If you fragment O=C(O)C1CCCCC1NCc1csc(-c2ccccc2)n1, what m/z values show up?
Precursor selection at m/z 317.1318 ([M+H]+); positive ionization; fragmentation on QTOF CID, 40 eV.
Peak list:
70.9956:7 81.0703:4[C6H9+] 104.0501:14[C7H6N+] 109.0655:4[C7H9O+] 147.0273:2 174.0378:100[C10H8NS+]
